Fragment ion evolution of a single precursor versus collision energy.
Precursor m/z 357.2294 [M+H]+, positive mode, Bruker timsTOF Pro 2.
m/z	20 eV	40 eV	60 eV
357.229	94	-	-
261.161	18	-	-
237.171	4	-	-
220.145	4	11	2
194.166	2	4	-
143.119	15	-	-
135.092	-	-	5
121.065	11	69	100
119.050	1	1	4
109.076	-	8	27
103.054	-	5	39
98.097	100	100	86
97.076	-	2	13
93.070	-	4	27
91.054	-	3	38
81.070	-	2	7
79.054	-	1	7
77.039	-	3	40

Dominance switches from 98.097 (C6H12N+) to 121.065 (C8H9O+) across the collision energy range.
{"formula": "C20H28N4O2", "smiles": "Cc1n[nH]c(C)c1C1CCCCCN1C(=O)NC1CCCc2occc21"}
